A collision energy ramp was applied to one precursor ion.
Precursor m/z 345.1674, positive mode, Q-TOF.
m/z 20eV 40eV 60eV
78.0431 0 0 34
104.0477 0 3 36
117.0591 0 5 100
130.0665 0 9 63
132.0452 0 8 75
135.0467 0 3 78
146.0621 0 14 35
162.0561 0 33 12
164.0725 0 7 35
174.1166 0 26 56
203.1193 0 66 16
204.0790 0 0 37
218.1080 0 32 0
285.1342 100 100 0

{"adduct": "[M+H]+", "fragments": "218.1080 C12H14N2O2+, 203.1193 C12H15N2O+, 174.1166 C11H14N2+, 164.0725 C9H10NO2+, 162.0561 C9H8NO2+, 146.0621 C9H8NO+, 135.0467 C8H7O2+, 132.0452 C8H6NO+", "formula": "C16H20N6O3", "smiles": "C1(C)CN(c2ccc(C(=O)OC)cc2)CCN1C(=O)Cn1cnnn1"}
